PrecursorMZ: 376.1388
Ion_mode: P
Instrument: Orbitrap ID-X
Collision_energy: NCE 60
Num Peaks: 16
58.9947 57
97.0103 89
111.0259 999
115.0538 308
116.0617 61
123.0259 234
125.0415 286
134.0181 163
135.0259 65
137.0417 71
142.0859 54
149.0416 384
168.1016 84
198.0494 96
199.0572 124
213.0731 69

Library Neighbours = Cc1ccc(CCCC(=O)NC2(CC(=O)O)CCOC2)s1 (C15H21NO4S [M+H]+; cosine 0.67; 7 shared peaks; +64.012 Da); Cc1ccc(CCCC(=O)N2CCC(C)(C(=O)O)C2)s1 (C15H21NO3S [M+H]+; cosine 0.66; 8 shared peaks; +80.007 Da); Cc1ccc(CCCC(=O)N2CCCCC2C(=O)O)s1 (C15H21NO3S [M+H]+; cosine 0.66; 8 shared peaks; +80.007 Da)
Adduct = [M+H]+
Candidate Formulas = C16H21F3N3O2P (-2.2 ppm), C20H25NO2S2 (-3.1 ppm), C20H17N5O3 (-4.3 ppm); 48 CHNOPSFCl formulas within 5 ppm
Formula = C20H25NO2S2
Fragments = 149.0416 C9H9S+; 134.0181 C8H6S+; 125.0415 C7H9S+; 123.0259 C7H7S+; 97.0103 C5H5S+
Name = tiagabine
Smiles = c1cc(C)c(C(=CCCN2CCCC(C(=O)O)C2)c2sccc2C)s1
